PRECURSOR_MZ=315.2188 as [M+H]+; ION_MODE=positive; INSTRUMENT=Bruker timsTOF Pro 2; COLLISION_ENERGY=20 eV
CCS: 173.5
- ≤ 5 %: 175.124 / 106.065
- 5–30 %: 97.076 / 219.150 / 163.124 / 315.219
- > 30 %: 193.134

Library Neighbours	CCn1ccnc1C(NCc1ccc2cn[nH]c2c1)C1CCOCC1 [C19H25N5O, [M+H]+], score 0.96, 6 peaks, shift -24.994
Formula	C18H26N4O
Fragments	219.150 C13H19N2O+, 193.134 C11H17N2O+, 163.124 C10H15N2+, 97.076 C5H9N2+
Smiles	CCn1ccnc1C(NCc1cnccc1C)C1CCOCC1
